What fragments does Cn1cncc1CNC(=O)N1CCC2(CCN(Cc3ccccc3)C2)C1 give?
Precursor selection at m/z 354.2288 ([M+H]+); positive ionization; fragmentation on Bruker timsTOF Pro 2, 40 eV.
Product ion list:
83.060|0.369 91.055|0.273 95.061|0.267 135.092|0.044 138.066|1.000 185.108|0.052 217.169|0.047 243.150|0.278
CCS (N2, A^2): 252.2
